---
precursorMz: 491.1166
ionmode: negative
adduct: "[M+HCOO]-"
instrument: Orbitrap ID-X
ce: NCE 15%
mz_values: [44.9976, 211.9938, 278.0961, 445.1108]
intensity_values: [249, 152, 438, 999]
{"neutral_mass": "446.1179", "formula": "C21H23ClN4O3S", "fragments": "445.1108 C21H22ClN4O3S-, 211.9938 C9H7ClNOS-", "groups": "amide; thioether; benzene ring; pyridine; pyrimidine; aryl chloride", "smiles": "CCCc1cnc2c(c1SCC(=O)NCc1ccccc1Cl)c(=O)n(C)c(=O)n2C"}
